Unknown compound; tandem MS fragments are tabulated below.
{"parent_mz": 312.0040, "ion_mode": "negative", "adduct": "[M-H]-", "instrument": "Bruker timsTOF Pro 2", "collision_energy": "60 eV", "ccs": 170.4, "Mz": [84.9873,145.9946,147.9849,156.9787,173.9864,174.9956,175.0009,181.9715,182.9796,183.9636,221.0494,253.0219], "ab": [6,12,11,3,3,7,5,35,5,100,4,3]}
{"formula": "C12H12ClN3OS2", "smiles": "c1cc(NC(=O)C(C)C)cc(Cl)c1Sc1nncs1"}
